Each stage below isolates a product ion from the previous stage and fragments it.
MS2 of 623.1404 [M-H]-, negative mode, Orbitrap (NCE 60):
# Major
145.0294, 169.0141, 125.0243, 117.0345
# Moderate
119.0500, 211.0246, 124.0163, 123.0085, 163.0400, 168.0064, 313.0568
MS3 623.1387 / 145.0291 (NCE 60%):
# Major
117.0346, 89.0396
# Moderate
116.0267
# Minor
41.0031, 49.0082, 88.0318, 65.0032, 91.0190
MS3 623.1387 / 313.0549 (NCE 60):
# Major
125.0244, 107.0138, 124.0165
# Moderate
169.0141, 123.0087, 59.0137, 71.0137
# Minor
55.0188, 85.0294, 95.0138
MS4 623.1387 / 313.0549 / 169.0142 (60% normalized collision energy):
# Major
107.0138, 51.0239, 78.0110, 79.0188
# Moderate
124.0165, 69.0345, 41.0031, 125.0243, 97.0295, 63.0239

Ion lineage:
C31H27O14-, minus C22H22O12 gives C9H5O2-
C31H27O14-, minus C18H14O5 gives C13H13O9-, minus C6H8O4 gives C7H5O5-
1. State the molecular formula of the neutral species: C31H28O14
2. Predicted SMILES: C1(COC(=O)C=Cc2ccc(O)cc2)OC(OC(=O)c2cc(O)c(O)c(O)c2)C(OC(=O)C=Cc2ccc(O)cc2)C(O)C1O
